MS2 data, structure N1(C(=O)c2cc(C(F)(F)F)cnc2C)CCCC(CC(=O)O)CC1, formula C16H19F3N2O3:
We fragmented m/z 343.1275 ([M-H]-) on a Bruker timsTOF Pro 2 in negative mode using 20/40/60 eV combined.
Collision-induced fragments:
90.0328 83
134.0577 96
140.0315 89 C7H4F2N-
160.0377 999 C7H5F3N-
192.0664 104
257.1295 47 C15H17N2O2-
261.1042 102
285.1043 150 C16H14FN2O2-
299.1382 416 C15H18F3N2O-
307.1032 58
323.1189 136 C16H17F2N2O3-
343.1280 975 C16H18F3N2O3-
